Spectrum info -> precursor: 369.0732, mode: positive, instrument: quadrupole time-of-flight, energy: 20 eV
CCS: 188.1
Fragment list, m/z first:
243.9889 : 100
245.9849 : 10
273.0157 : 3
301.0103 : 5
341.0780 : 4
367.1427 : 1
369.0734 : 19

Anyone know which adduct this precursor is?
[M+H-NH3]+
Neutral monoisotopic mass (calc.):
385.0919
Candidate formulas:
C14H22F2NO5PS (+0.1 ppm), C19H19N3O2S2 (+1.6 ppm), C12H22ClFN5O2PS (+5.3 ppm), C14H19F3NO6P (+5.9 ppm), C15H16F5NO5 (-6.2 ppm); 153 CHNOPSFCl formulas within 10 ppm
MolecularFormula:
C19H19N3O2S2
Unsaturation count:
12
Q: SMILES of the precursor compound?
NC(=O)CN(C(=O)c1ccc(-c2nc3ccccc3s2)s1)C1CCCC1
Name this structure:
2-{1-[5-(1,3-benzothiazol-2-yl)thiophen-2-yl]-N-cyclopentylformamido}acetamide
